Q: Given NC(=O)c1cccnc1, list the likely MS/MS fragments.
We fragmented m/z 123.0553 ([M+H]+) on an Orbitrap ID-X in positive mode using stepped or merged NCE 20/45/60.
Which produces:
S (above 30% of base peak): 123.055 [C6H7N2O+], 80.049 [C5H6N+]
M (5-30%): 53.038, 96.044
W (below 5%): 78.034 [C5H4N+], 51.023
